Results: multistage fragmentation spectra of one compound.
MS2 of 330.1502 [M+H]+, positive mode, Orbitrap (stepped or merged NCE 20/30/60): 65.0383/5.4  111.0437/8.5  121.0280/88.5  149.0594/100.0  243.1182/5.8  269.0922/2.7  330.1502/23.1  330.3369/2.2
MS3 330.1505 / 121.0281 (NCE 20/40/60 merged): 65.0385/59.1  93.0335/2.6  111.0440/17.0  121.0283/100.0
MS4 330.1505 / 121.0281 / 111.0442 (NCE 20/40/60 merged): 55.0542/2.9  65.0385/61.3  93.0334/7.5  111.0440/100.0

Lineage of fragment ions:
C19H21FNO3+, minus C12H16FNO gives C7H5O2+
Formula	C19H20FNO3
Smiles	CCOc1ccc(C(=O)N2CCOC(c3cccc(F)c3)C2)cc1
